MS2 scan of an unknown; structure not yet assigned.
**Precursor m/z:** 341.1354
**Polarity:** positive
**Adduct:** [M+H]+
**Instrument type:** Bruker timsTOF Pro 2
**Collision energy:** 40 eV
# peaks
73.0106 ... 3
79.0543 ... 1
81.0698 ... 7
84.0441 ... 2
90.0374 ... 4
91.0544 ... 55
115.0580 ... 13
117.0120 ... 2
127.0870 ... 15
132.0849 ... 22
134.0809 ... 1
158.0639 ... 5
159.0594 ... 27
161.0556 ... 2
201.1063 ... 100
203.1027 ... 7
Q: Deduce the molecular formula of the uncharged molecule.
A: C16H24N2O2S2
Q: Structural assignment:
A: N1(C(=O)NCCS(=O)Cc2ccccc2)CC(C)SC(C)C1
